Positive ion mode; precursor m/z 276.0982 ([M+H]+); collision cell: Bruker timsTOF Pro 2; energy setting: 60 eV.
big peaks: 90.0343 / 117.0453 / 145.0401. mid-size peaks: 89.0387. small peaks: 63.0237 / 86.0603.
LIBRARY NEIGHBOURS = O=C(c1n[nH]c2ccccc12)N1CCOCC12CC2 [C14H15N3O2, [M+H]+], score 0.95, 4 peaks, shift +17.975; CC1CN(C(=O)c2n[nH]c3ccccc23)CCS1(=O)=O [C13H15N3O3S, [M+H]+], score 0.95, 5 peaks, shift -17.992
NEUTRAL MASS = 275.0906
FORMULA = C13H13N3O4
FRAGMENTS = 145.0401 C8H5N2O+, 117.0453 C7H5N2+, 86.0603 C4H8NO+
GROUPS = carboxylic acid, amide, benzene ring, morpholine, pyrazole
SMILES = O=C(O)C1COCCN1C(=O)c1n[nH]c2ccccc12
